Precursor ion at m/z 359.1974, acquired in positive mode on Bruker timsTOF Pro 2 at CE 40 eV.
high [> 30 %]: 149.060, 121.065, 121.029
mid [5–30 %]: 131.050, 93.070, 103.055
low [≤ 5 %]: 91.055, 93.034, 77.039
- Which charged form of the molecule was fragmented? [M+H]+
- What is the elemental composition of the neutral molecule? C20H26N2O4
- Key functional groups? amide; benzene ring
- In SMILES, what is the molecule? CCOc1ccccc1C(=O)NCC(=O)NC1C2CCOC2C12CCC2
